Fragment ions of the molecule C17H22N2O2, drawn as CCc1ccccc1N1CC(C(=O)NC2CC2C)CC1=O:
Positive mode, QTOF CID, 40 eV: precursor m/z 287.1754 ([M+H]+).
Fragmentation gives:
mz = np.array([91.0546, 106.0657, 118.0656, 119.0733, 132.0815, 134.0970, 160.0766, 170.0968, 188.1081])
intensity = np.array([2, 2, 15, 81, 4, 100, 5, 4, 8])
ann = ["C7H7+", "C7H8N+", "C8H8N+", "C8H9N+", "C9H10N+", "C9H12N+", "C10H10NO+", "C12H12N+", "C12H14NO+"]
CCS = 170.8
